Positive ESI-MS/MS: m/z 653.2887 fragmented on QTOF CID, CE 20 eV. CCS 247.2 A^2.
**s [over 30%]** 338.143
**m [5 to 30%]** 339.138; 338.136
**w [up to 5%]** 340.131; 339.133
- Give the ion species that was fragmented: [2M+Na]+
- Neutral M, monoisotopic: 315.1495
- Suggest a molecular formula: C16H18FN5O
